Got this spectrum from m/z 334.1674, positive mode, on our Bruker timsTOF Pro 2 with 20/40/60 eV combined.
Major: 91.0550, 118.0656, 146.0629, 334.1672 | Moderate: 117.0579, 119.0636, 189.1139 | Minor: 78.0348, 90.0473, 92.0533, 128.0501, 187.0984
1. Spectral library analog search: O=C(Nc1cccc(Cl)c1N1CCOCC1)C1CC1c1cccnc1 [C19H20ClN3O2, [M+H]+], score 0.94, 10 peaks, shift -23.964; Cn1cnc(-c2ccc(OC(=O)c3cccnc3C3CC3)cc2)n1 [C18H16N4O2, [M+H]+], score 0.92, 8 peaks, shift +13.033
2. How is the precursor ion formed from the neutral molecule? [M+H]+
3. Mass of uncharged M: 333.1590
4. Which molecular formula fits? C19H19N5O
5. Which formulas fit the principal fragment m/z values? 189.1139 C10H13N4+; 128.0501 C9H6N+; 118.0656 C8H8N+; 117.0579 C8H7N+; 91.0550 C7H7+
6. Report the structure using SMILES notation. N#Cc1cccnc1N1CCN(C(=O)C2CC2c2cccnc2)CC1
